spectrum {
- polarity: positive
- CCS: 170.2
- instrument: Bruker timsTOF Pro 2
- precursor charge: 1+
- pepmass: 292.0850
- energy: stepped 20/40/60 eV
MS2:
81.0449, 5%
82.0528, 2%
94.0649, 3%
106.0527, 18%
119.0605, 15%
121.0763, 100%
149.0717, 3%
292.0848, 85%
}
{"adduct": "[M+H]+", "neutral_mass": "291.0775", "precursor_ion": "C14H15ClN3O2+", "formula": "C14H14ClN3O2", "groups": "amide, phenol, benzene ring, imidazole, aryl chloride", "name": "N-(3-chloro-4-hydroxyphenyl)-5H,6H,7H,8H-imidazo[1,2-a]pyridine-7-carboxamide", "smiles": "O=C(Nc1ccc(O)c(Cl)c1)C1CCn2ccnc2C1"}
